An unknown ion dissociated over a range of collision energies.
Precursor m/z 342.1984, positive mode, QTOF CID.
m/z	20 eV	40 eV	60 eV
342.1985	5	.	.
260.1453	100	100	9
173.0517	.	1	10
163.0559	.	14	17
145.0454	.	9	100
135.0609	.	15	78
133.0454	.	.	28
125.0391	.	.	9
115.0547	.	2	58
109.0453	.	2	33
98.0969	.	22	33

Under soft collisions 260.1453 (C16H19FNO+) leads; under hard collisions 145.0454 (C10H6F+) leads.
Adduct: [M+H]+
Fragments: 260.1453 C16H19FNO+; 163.0559 C10H8FO+; 145.0454 C10H6F+; 135.0609 C9H8F+; 133.0454 C9H6F+; 115.0547 C9H7+; 109.0453 C7H6F+; 98.0969 C6H12N+
Formula: C20H24FN3O
Smiles: Cc1cnn(CC2CCCCN2C(=O)C2CC2c2ccccc2F)c1
